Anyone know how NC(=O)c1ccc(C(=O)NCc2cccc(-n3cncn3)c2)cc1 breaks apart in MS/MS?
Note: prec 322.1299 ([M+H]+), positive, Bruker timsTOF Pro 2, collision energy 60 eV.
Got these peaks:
{"ions": [[75.024,0.13,"C6H3+"],[77.039,1.00,"C6H5+"],[89.039,0.69,"C7H5+"],[103.018,0.41,"C7H3O+"],[103.055,0.20],[104.026,0.14],[104.050,0.86,"C7H6N+"],[116.050,0.26,"C8H6N+"],[117.046,0.13,"C7H5N2+"],[118.053,0.11,"C7H6N2+"],[119.061,0.14,"C7H7N2+"],[131.061,0.83,"C8H7N2+"],[148.040,0.20,"C8H6NO2+"],[158.072,0.90,"C9H8N3+"],[173.084,0.12,"C9H9N4+"]]}
CCS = 168.6
